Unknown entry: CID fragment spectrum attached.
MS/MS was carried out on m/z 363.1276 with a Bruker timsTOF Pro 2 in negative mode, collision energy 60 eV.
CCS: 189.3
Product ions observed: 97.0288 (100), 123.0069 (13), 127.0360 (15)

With [M-H]- as the ion type, we get M = 363.1276 + 1.0073 = 364.1349.
Accurate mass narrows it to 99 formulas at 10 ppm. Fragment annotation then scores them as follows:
C17H18F2N4O3 +0.5 ppm, 100%
C11H20N6O8 +1.7 ppm, 100%
C12H16N10O4 -2.0 ppm, 100%
C17H18F2N4O3 and C11H20N6O8 tie on the fragments. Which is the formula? C17H18F2N4O3 (+0.5 ppm, RDBE 10).
Explained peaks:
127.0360 C7H5F2-, loss of C10H12N4O3
123.0069 C7HF2-, loss of C10H16N4O3
Solution: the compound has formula C17H18F2N4O3 and SMILES CCC1(c2nc(CC(=O)NCc3ccc(F)c(F)c3)no2)CCNC1=O.
This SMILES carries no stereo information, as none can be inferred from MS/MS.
